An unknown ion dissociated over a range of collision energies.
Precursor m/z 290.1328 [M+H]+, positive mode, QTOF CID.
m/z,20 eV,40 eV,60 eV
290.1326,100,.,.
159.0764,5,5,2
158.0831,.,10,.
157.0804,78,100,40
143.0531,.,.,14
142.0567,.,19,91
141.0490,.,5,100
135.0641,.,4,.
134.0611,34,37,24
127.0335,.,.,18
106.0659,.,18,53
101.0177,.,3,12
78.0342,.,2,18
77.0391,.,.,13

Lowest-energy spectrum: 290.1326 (C15H20N3OS+) on top. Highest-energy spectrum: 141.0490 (C6H9N2S+) on top.
fragments: 157.0804 C7H13N2S+; 142.0567 C6H10N2S+; 141.0490 C6H9N2S+; 134.0611 C8H8NO+; 127.0335 C5H7N2S+; 106.0659 C7H8N+; 101.0177 C3H5N2S+; 78.0342 C5H4N+
formula: C15H19N3OS
smiles: CC(C)(C)c1csc(NC(=O)CCc2cccnc2)n1
